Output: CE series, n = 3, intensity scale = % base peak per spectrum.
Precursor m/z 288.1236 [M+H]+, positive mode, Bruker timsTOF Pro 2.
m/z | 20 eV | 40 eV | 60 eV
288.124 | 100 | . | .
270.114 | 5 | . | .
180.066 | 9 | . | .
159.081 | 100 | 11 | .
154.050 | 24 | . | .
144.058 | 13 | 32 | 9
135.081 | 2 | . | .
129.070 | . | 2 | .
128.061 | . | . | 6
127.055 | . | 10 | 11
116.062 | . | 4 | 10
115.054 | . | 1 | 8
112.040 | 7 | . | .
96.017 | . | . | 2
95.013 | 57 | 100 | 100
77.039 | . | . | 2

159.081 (C11H11O+) rules the low-energy spectrum, and 95.013 (C5H3O2+) rules the high-energy one.
- Annotated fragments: 159.081 C11H11O+, 154.050 C7H8NO3+, 144.058 C10H8O+, 127.055 C10H7+, 116.062 C9H8+, 95.013 C5H3O2+
- Based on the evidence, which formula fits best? C16H17NO4
- Candidate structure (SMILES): COc1cccc(C2CC(O)CN2C(=O)c2ccoc2)c1
